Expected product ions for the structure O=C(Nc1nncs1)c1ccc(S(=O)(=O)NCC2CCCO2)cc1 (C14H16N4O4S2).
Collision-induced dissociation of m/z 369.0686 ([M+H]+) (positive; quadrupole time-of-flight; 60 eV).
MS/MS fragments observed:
77.0386 999 C6H5+
105.0339 887 C7H5O+
120.0454 649 C7H6NO+
121.0279 503
204.1032 344
104.0257 318
71.0490 244 C4H7O+
92.0496 202 C6H6N+
76.0305 172 C6H4+
105.0577 148
131.0724 121
130.0626 90
143.0762 65
132.0433 65
149.0159 62
98.0608 57 C5H8NO+
122.0069 54 C6H4NS+
84.0553 52
91.0409 50
75.0242 50 C6H3+
Ion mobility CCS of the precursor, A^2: 198.6
